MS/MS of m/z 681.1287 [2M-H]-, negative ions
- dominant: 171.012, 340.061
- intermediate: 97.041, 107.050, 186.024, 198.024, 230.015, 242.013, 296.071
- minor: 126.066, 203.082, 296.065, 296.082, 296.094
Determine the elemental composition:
C13H15N3O6S
Which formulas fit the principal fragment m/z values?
340.061 C13H14N3O6S-, 296.071 C12H14N3O4S-, 242.013 C9H8NO5S-, 198.024 C8H8NO3S-, 186.024 C7H8NO3S-, 171.012 C7H7O3S-, 107.050 C7H7O-, 97.041 C4H5N2O-
Functional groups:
carboxylic acid; methoxy; sulfonamide; benzene ring
What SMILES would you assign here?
COc1cc(S(=O)(=O)NCCc2nc(C)no2)ccc1C(=O)O
Which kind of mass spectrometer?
Bruker timsTOF Pro 2
Energy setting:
40 eV
CCS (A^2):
243.1
